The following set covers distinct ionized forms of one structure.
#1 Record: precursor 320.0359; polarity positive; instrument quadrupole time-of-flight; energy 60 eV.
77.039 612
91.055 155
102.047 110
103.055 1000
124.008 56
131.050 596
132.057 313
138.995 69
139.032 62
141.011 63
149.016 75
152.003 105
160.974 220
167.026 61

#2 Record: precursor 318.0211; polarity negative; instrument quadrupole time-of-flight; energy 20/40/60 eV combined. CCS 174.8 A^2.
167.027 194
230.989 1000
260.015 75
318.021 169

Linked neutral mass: 319.0286 from 320.0359 as [M+H]+, 319.0284 from 318.0211 as [M-H]-
- Which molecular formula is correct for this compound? C12H14ClNO5S
- Top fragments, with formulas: from the [M-H]- precursor, 260.015 C10H11ClNO3S-; 230.989 C9H8ClO3S-; 167.027 C9H8ClO-
- In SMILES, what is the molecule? c12c(Cl)cc(S(=O)(=O)N(C)CC(=O)O)cc1CC(C)O2
